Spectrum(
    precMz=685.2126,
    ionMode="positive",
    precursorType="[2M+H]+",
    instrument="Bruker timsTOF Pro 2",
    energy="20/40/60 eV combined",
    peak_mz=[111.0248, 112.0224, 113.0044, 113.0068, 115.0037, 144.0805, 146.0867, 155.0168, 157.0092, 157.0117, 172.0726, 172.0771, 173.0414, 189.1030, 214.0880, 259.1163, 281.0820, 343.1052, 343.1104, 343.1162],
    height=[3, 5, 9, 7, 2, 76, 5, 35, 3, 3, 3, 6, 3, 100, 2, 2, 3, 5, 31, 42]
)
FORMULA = C18H18N2O3S
PRECURSOR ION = C36H37N4O6S2+
GROUPS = carboxylic acid, amide, benzene ring, indole, thiophene
SMILES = Cc1cccc2c(CC(=O)NC(CC(=O)O)c3cccs3)c[nH]c12
